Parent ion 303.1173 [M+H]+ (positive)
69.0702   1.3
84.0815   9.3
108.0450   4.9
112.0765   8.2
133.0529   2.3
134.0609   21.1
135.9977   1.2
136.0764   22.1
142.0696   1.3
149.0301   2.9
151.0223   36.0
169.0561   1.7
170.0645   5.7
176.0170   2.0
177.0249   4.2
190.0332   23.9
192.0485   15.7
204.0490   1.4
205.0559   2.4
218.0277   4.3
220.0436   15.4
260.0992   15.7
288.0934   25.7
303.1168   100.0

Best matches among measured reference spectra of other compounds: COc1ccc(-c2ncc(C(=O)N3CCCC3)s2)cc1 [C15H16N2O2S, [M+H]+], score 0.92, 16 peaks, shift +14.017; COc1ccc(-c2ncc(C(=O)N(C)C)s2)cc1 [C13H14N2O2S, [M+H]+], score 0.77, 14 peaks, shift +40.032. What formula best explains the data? C16H18N2O2S. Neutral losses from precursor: CH3 (a methyl radical) to 288.0934. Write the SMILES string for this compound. COc1ccc(-c2ncc(C(=O)N3CCCCC3)s2)cc1. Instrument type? Bruker timsTOF Pro 2. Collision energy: 40 eV. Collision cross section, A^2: 174.0.
